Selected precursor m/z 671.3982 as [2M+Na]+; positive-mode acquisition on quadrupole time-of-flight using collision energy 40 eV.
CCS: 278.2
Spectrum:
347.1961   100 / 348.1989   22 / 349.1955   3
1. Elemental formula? C17H28N2O4
2. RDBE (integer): 5
